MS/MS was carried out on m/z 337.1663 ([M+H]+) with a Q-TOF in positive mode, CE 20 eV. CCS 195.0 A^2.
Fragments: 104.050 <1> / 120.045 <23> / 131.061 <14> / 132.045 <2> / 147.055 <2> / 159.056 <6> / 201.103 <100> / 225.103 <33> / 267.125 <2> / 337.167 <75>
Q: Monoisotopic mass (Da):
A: 336.1586
Q: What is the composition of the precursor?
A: C19H21N4O2+
Q: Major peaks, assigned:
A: 225.103 C14H13N2O+, 201.103 C12H13N2O+, 120.045 C7H6NO+
Q: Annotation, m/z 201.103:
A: C12H13N2O+
Q: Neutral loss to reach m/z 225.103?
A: C5H8N2O
Q: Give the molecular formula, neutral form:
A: C19H20N4O2
Q: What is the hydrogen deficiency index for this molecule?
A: 12
Q: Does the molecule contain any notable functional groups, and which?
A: amide, benzene ring, pyridine
Q: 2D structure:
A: CCCc1nc(C(NC(=O)c2ccc(C)nc2)c2ccccc2)no1
